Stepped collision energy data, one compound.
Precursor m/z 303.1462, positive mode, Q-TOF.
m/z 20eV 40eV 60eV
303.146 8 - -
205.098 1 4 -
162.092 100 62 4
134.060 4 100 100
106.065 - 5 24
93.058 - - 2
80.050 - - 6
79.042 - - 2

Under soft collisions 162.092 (C10H12NO+) leads; under hard collisions 134.060 (C8H8NO+) leads.
1. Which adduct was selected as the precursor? [M+H]+
2. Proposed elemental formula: C15H18N4O3
3. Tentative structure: Cc1conc1NC(=O)NC1CCCOC1c1ccncc1
4. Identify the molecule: 3-(4-methyl-1,2-oxazol-3-yl)-1-[(2R,3S)-2-(pyridin-4-yl)oxan-3-yl]urea
